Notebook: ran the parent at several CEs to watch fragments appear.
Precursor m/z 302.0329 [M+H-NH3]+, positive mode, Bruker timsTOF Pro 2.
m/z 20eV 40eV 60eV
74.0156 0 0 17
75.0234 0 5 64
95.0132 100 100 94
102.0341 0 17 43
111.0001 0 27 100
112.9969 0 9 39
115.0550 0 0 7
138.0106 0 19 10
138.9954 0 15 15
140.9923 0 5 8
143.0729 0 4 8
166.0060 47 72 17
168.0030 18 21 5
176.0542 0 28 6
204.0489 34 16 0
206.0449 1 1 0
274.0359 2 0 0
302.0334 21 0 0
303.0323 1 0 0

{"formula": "C14H11ClN4O3", "smiles": "NC(=O)c1ccc(Cl)cc1NCc1noc(-c2ccoc2)n1"}
